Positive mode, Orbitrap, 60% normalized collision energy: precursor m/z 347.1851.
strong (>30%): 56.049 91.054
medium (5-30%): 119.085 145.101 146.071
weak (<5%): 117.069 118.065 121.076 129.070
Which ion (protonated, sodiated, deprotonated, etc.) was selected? [M+H]+. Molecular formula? C21H22N4O. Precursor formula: C21H23N4O+. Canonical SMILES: CCC(C(=O)N1CC(n2cc(-c3ccccc3)nn2)C1)c1ccccc1.
